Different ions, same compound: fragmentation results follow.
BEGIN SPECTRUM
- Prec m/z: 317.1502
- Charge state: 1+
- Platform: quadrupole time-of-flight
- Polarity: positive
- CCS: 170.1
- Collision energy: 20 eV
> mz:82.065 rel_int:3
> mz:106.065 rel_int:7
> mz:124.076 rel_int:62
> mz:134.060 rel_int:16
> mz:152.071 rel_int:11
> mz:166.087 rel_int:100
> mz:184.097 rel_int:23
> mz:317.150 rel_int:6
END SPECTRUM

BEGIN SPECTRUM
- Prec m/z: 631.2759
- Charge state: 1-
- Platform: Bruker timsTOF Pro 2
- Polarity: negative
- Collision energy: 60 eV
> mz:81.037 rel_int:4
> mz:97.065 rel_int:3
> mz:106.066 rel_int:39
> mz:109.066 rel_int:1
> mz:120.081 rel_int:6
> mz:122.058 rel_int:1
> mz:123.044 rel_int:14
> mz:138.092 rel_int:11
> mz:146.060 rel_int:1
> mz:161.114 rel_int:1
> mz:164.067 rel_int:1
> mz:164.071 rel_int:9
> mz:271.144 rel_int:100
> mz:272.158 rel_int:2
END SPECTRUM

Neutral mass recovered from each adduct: 316.1429 from 317.1502 as [M+H]+; 316.1416 from 631.2759 as [2M-H]-.
1. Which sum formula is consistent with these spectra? C17H20N2O4
2. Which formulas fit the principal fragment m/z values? from the [M+H]+ precursor, 166.087 C9H12NO2+, 152.071 C8H10NO2+, 134.060 C8H8NO+, 124.076 C7H10NO+, 106.065 C7H8N+
3. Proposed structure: Cc1noc(C)c1C(C)CC(=O)Nc1ccccc1CC(=O)O
